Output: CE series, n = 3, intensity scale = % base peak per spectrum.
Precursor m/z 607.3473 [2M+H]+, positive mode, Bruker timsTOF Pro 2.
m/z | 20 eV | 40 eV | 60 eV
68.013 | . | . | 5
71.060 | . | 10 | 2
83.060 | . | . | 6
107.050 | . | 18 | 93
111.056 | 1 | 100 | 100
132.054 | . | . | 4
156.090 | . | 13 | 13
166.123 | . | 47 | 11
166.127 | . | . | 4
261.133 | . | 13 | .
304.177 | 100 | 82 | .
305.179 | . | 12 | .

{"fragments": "304.177 C15H22N5O2+, 261.133 C13H17N4O2+, 166.123 C10H16NO+, 156.090 C5H10N5O+, 107.050 C7H7O+", "formula": "C15H21N5O2", "smiles": "CC(CCc1ccc(O)cc1)NC(=O)c1cn(CCN)nn1", "name": "1-(2-aminoethyl)-N-[4-(4-hydroxyphenyl)butan-2-yl]-1H-1,2,3-triazole-4-carboxamide"}
